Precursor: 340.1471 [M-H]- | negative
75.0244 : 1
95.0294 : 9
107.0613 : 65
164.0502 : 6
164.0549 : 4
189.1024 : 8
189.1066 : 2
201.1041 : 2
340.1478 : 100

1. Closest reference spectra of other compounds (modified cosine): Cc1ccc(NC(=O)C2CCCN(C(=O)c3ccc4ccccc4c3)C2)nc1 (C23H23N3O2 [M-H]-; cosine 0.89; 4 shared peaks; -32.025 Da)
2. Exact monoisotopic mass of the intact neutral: 341.1540
3. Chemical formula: C19H20FN3O2
4. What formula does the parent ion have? C19H19FN3O2-
5. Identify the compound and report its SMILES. Cc1cccc(NC(=O)C2CCCN(C(=O)c3cccc(F)c3)C2)n1
6. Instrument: Bruker timsTOF Pro 2
7. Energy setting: 20/40/60 eV combined
8. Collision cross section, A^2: 182.1
